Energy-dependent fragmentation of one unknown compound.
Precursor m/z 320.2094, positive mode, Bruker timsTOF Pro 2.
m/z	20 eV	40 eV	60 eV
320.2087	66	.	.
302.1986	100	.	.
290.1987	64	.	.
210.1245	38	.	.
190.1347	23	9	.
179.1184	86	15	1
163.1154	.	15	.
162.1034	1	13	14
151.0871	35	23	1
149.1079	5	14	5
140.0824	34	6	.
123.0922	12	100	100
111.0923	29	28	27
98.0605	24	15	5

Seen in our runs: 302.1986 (C16H24N5O+) tops the low-energy scan, 123.0922 (C7H11N2+) tops the high-energy scan.
Question: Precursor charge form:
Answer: [M+H]+
Question: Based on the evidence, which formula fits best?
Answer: C16H25N5O2
Question: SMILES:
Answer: CCCc1nc(CNC2CCOC2c2c(C)nn(C)c2C)no1
